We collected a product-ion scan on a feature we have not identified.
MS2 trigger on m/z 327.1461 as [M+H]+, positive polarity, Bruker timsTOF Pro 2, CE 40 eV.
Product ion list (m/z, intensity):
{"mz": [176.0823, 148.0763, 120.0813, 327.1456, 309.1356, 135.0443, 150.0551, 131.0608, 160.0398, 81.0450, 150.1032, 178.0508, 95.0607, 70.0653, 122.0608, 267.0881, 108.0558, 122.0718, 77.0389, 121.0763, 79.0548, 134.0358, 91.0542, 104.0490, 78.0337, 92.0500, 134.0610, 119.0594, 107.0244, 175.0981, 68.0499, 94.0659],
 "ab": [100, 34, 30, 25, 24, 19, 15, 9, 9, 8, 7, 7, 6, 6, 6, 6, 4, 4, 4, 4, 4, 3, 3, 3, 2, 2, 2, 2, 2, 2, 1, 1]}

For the [M+H]+ case the neutral comes to 327.1461 - 1.0073 = 326.1388 Da.
44 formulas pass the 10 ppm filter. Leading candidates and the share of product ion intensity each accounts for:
C14H19FN4O4 -0.6 ppm, 88%
C17H18N4O3 +2.9 ppm, 97%
C11H19N8O2P +6.0 ppm, 96%
C14H22N4O3S -7.5 ppm, 88%
C10H15FN10O2 +7.6 ppm, 87%
Taking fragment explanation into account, C17H18N4O3 ranks highest (+2.9 ppm; RDBE 11).
Fragment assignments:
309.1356 C17H17N4O2+, loss of water (H2O)
176.0823 C9H10N3O+, loss of C8H9NO2
160.0398 C9H6NO2+, loss of C8H13N3O
150.0551 C8H8NO2+, loss of C9H11N3O
135.0443 C8H7O2+, loss of C9H12N4O
131.0608 C8H7N2+, loss of C9H12N2O3
120.0813 C8H10N+, loss of C9H9N3O3
The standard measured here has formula C17H18N4O3 and structure Cc1cc(NC(=O)c2ccc(N3CCCC3)nn2)ccc1C(=O)O.
